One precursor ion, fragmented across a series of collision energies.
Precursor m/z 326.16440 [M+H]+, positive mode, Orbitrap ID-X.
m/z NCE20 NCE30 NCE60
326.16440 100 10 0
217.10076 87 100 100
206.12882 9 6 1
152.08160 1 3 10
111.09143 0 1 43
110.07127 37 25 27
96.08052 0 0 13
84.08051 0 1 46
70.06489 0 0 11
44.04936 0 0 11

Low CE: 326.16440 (C14H24N5O2S+) most intense. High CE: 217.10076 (C9H17N2O2S+) most intense.
What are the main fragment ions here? 217.10076 C9H17N2O2S+, 111.09143 C6H11N2+, 110.07127 C5H8N3+, 96.08052 C6H10N+, 84.08051 C5H10N+, 70.06489 C4H8N+, 44.04936 C2H6N+
Which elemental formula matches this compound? C14H23N5O2S
Connectivity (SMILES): O=S(=O)(NC1CCCN(Cc2nnc3n2CCC3)C1)C1CC1
